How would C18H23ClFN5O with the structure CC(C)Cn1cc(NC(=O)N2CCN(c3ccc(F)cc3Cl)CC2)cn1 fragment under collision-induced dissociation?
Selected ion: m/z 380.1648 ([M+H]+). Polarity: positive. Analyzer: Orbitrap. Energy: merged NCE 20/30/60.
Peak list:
mz 166.097 intens 100
mz 110.035 intens 51
mz 215.075 intens 41
mz 57.070 intens 25
mz 172.032 intens 11
mz 137.064 intens 4
mz 55.029 intens 3
mz 380.165 intens 3
mz 82.040 intens 2
